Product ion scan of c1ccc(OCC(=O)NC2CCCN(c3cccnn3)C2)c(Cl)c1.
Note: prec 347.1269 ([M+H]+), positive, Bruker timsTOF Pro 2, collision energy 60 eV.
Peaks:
strong (>30%): 81.045 [C4H5N2+] 108.056 [C5H6N3+] 120.056 [C6H6N3+] 134.071 [C7H8N3+] 160.088 162.103 [C9H12N3+]
medium (5-30%): 82.066 [C5H8N+] 107.061 [C6H7N2+] 111.000 [C6H4Cl+] 122.072 [C6H8N3+] 133.063 133.101
CCS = 177.2
